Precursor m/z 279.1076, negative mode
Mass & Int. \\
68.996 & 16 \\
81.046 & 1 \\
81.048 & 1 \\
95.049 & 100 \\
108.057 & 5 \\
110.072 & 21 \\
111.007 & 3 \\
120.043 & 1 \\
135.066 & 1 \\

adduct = [M-H]-
candidate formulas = C10H15F3N4O2 (+0.6 ppm), C15H18ClFN2 (+2.2 ppm), C12H18F2O5 (+9.4 ppm); 23 CHNOPSFCl formulas within 10 ppm
formula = C10H15F3N4O2
precursor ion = C10H14F3N4O2-
fragments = 110.072 C5H8N3-, 108.057 C5H6N3-, 68.996 CF3-
rdbe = 4
smiles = Cc1cc(NC(=O)NCCC(O)C(F)(F)F)n(C)n1
name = 1-(1,3-dimethyl-1H-pyrazol-5-yl)-3-(4,4,4-trifluoro-3-hydroxybutyl)urea
instrument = Bruker timsTOF Pro 2
collision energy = 60 eV
ccs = 169.5
